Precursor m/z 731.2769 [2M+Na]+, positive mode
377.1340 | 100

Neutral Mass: 354.1440
Formula: C17H18N6O3
Fragments: 377.1340 C17H18N6NaO3+
Instrument: Bruker timsTOF Pro 2
Collision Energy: 20 eV
Ccs: 257.0
